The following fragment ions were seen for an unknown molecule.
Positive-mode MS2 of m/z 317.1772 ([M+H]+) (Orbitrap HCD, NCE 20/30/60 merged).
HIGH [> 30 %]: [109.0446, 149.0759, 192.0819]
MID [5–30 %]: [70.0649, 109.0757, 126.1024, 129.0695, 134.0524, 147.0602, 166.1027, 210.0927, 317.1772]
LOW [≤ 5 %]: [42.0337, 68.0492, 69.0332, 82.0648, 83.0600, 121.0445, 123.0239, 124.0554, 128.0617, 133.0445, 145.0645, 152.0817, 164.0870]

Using [M+H]+, the arithmetic 317.1772 - 1.0073 gives 316.1699 Da for M.
Searched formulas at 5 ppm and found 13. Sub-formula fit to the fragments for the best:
C17H21FN4O -0.1 ppm, 98%
C9H23ClF2N8 -1.0 ppm, 60%
C14H22F2N4O2 -3.7 ppm, 73%
C10H18F2N10 +4.8 ppm, 73%
Result: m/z 192.0819 explained (C11H11FNO+, C17H21FN4O); not explained (C10H18F2N10).
Fragment-based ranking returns C17H21FN4O; error = -0.1 ppm, RDBE = 9.
Product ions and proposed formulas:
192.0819 C11H11FNO+, loss of C6H11N3
149.0759 C10H10F+, loss of C7H12N4O
126.1024 C6H12N3+, loss of C11H10FNO
109.0757 C6H9N2+, loss of C11H13FN2O
109.0446 C7H6F+, loss of C10H16N4O; fluorobenzyl
Putative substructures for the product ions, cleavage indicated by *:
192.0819 *C(=O)N1CCCC1c1ccc(F)cc1
149.0759 *CCCC(*)c1ccc(F)cc1
126.1024 *NCCc1cnn(C)c1
109.0757 *CCc1cnn(C)c1
Conclusion: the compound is Cn1cc(CCNC(=O)N2CCCC2c2ccc(F)cc2)cn1, formula C17H21FN4O.
